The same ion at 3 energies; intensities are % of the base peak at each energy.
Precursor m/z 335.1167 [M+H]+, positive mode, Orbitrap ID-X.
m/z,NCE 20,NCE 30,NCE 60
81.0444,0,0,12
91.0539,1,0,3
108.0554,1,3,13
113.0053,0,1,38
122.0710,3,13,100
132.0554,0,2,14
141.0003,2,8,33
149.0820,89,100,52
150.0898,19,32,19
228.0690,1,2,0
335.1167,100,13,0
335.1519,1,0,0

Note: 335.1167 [C15H19N4O3S+] is the top peak at low CE, replaced by 122.0710 [C6H8N3+] once the energy is high.
fragments: 150.0898 C7H10N4+; 149.0820 C7H9N4+; 141.0003 C6H5O2S+; 132.0554 C7H6N3+; 122.0710 C6H8N3+; 113.0053 C5H5OS+; 108.0554 C5H6N3+
formula: C15H18N4O3S
smiles: CCOc1ccccc1S(=O)(=O)NCCn1ccn2nccc12
